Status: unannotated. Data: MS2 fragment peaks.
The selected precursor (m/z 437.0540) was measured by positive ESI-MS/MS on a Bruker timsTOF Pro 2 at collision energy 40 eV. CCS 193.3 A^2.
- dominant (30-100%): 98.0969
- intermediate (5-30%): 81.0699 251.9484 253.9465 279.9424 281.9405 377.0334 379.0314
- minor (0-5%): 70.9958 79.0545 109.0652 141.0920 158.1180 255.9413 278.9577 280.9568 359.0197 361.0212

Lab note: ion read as [M+H]+, so M = 437.0540 - 1.0073 = 436.0467 Da.
The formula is C19H21BrN2O3S (+2.5 ppm, RDBE 10).
Main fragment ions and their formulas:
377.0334 C17H18BrN2OS+, loss of C2H4O2
279.9424 C11H7BrNOS+, loss of C8H15NO2
251.9484 C10H7BrNS+, loss of C9H15NO3
158.1180 C8H16NO2+, loss of C11H6BrNOS
141.0920 C8H13O2+, loss of C11H9BrN2OS
98.0969 C6H12N+, loss of C13H10BrNO3S
81.0699 C6H9+, loss of C13H13BrN2O3S
Rough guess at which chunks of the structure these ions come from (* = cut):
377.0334 *C1(NC(=O)Cc2csc(-c3cccc(Br)c3)n2)CCCCC1
279.9424 *C(=O)Cc1csc(-c2cccc(Br)c2)n1
251.9484 *Cc1csc(-c2cccc(Br)c2)n1
158.1180 *NC1(C(=O)OC)CCCCC1
We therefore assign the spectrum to COC(=O)C1(NC(=O)Cc2csc(-c3cccc(Br)c3)n2)CCCCC1, a compound of formula C19H21BrN2O3S.
